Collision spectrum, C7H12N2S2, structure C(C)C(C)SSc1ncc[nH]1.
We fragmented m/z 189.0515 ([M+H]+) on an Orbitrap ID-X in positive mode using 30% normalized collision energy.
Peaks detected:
189.0515 / 7 = C7H13N2S2+; 132.9886 / 100 = C3H5N2S2+; 101.0165 / 10 = C3H5N2S+; 100.0087 / 24 = C3H4N2S+; 99.0008 / 34 = C3H3N2S+; 62.0182 / 9 = C2H6S+; 61.0104 / 6 = C2H5S+
